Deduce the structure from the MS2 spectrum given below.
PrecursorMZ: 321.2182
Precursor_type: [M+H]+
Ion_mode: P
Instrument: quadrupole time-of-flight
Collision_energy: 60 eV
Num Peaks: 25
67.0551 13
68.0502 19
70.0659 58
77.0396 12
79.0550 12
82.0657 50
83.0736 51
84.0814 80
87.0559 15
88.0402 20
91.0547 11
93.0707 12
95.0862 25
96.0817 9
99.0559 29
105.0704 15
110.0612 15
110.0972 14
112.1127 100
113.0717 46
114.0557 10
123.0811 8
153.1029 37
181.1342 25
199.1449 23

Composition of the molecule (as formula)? C18H28N2O3
Top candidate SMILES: Cc1cc(C)cc(OCCNC(=O)N2CCCC(C(C)O)C2)c1
